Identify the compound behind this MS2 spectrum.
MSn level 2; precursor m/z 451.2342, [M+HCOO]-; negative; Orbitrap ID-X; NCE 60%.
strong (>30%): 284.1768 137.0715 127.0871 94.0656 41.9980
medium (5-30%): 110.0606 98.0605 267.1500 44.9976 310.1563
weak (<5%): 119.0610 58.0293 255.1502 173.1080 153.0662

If [M+HCOO]- is correct, the neutral compound is 451.2342 - 44.9982 = 406.2360 Da.
Mass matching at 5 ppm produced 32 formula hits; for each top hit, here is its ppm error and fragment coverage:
C19H31ClN8 -0.1 ppm, 100%
C19H30F4N4O +1.0 ppm, 100%
C14H28F2N10O2 -1.2 ppm, 100%
C24H30N4O2 -2.2 ppm, 100%
C17H30N10S -3.9 ppm, 100%
C24H30N4O2 and C19H31ClN8 explain the fragments about equally well. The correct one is C24H30N4O2 (-2.2 ppm, RDBE 12).
The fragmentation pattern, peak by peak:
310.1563 C18H20N3O2-, loss of C7H11NO2
284.1768 C17H22N3O-, loss of C8H9NO3
267.1500 C17H19N2O-, loss of C8H12N2O3
137.0715 C7H9N2O-, loss of C18H22N2O3
127.0871 C6H11N2O-, loss of C19H20N2O3
110.0606 C6H8NO-, loss of C19H23N3O3
98.0605 C5H8NO-, loss of C20H23N3O3
94.0656 C6H8N-, loss of C19H23N3O4
41.9980 CNO-, loss of C24H31N3O3; cyanate
Q: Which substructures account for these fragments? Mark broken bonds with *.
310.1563 *C(=O)N1CCCC(C(=O)NCCc2c[nH]c3ccc(C)cc23)C1
284.1768 *N1CCCC(C(=O)NCCc2c[nH]c3ccc(C)cc23)C1
267.1500 *CCCC(C*)C(=O)NCCc1c[nH]c2ccc(C)cc12
137.0715 *N(*)C(=O)c1[nH]c(C)cc1C
Answer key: 1-(3,5-DIMETHYL-1H-PYRROLE-2-CARBONYL)-N-[2-(5-METHYL-1H-INDOL-3-YL)ETHYL]PIPERIDINE-3-CARBOXAMIDE (C24H30N4O2); SMILES Cc1ccc2[nH]cc(CCNC(=O)C3CCCN(C(=O)c4[nH]c(C)cc4C)C3)c2c1
